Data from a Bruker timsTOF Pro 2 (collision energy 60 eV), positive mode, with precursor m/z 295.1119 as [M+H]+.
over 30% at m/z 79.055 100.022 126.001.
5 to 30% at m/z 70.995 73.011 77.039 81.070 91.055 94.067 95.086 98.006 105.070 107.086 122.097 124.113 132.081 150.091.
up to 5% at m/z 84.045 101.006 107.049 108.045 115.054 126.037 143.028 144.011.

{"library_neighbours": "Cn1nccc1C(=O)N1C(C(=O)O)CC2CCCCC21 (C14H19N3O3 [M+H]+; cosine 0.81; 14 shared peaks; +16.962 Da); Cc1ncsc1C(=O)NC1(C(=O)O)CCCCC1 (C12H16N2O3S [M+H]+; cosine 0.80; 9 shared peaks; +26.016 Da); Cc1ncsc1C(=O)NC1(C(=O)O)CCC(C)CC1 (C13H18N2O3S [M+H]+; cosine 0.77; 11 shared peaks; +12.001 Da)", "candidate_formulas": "C9H13F3N6O2 (-2.0 ppm), C14H18N2O3S (+2.8 ppm), C10H17F2N4O2P (-3.7 ppm), C14H18F4S (-6.5 ppm), C7H18F3N4O3P (-7.6 ppm); 37 CHNOPSFCl formulas within 10 ppm", "formula": "C14H18N2O3S", "fragments": "126.001 C5H4NOS+; 100.022 C4H6NS+; 98.006 C4H4NS+; 81.070 C6H9+; 79.055 C6H7+", "smiles": "Cc1ncsc1C(=O)N1C(C(=O)O)CC2CCCCC21"}
